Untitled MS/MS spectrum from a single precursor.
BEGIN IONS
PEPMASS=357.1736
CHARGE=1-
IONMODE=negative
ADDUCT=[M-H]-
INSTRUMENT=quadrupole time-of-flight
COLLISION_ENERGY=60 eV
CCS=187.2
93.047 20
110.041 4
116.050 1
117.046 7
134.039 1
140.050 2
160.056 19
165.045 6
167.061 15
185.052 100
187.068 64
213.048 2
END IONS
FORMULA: C19H23FN4O2
SMILES: O=C(NCCCN1CCOCC1)c1cccnc1Nc1cccc(F)c1
